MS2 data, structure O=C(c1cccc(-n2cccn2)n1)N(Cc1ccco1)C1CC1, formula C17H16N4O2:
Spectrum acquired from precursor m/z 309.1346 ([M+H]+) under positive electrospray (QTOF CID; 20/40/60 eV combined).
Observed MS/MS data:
81.034	100	C5H5O+
144.056	9	C8H6N3+
117.045	6
121.065	3	C8H9O+
172.050	3	C9H6N3O+
